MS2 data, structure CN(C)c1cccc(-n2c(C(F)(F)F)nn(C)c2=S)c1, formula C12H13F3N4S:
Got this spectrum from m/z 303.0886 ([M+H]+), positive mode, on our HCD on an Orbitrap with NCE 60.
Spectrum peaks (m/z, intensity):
120.080	100	C8H10N+
121.088	48
105.057	18
79.054	15	C6H7+
91.054	12	C7H7+
95.049	11
42.034	10	C2H4N+
118.065	6	C8H8N+
